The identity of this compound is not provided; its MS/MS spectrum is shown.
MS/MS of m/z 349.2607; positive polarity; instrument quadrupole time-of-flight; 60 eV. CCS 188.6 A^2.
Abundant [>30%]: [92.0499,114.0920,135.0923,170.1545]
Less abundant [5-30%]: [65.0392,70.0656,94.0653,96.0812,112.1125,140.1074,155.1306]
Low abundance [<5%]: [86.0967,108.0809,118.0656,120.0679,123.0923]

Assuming [M+H]+, subtracting the adduct gives 349.2607 - 1.0073 = 348.2534 Da for the neutral.
Tolerance 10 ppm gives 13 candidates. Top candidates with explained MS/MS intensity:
C16H33FN4O3 -0.7 ppm, 51%
C17H37N2O3P -2.2 ppm, 51%
C19H32N4O2 +2.6 ppm, 99%
C12H29FN10O +7.0 ppm, 58%
C24H32N2 -9.0 ppm, 60%
Result: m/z 170.1545 explained (C10H20NO+, C19H32N4O2); not explained (C24H32N2).
In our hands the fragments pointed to C19H32N4O2: +2.6 ppm, RDBE 6.
Interpretation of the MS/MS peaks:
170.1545 C10H20NO+, loss of C9H13N3O
135.0923 C8H11N2+, loss of C11H22N2O2
114.0920 C6H12NO+, loss of C13H21N3O
112.1125 C7H14N+, loss of C12H19N3O2
96.0812 C6H10N+, loss of C13H23N3O2
92.0499 C6H6N+, loss of C13H27N3O2
65.0392 C5H5+, loss of C14H28N4O2
Spectrum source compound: C(C)(C)C(C(=O)NCc1cccnc1N(C)C)N1CC(C)OC(C)C1, C19H32N4O2.
